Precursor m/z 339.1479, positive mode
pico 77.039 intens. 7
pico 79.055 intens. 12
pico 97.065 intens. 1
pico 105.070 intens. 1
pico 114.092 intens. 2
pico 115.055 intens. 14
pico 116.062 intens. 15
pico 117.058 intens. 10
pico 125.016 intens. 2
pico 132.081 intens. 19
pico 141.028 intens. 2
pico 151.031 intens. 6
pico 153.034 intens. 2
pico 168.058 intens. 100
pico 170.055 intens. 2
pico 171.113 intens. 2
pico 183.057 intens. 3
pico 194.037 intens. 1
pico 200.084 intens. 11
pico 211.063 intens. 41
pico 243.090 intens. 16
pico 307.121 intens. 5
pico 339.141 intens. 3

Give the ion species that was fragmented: [M+H]+
MolecularFormula: C17H23ClN2O3
Fragment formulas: 243.090 C11H16ClN2O2+, 211.063 C10H12ClN2O+, 200.084 C10H15ClNO+, 168.058 C9H11ClN+, 132.081 C9H10N+, 116.062 C9H8+, 115.055 C9H7+, 79.055 C6H7+
Putative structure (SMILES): COC(c1ccccc1Cl)C(C)NC(=O)NC1C=CC(CO)C1
What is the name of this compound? 1-[1-(2-chlorophenyl)-1-methoxypropan-2-yl]-3-[(1S,4R)-4-(hydroxymethyl)cyclopent-2-en-1-yl]urea
Instrument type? Bruker timsTOF Pro 2
Which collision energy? stepped 20/40/60 eV
CCS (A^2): 263.1
